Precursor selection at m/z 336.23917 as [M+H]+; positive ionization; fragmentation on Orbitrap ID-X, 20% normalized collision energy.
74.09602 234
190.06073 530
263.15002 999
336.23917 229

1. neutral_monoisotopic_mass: 335.2321
2. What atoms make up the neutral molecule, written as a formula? C17H29N5O2
3. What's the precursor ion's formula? C17H30N5O2+
4. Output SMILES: CCN(CC)C(=O)Nc1cc(NC(=O)N(CC)CC)c(C)nc1C
